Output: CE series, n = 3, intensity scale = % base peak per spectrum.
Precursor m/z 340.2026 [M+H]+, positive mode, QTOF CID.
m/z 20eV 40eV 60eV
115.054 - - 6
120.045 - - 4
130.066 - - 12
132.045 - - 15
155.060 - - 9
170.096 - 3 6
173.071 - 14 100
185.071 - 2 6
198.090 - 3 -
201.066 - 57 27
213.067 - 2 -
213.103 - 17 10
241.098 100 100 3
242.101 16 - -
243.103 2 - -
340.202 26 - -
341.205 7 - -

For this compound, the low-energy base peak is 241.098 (C14H13N2O2+) and the high-energy base peak is 173.071 (C10H9N2O+).
Formula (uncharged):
C20H25N3O2
What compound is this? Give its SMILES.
CCC1(CNC(=O)CCc2nc3ccccc3c(=O)n2C2CC2)CC1
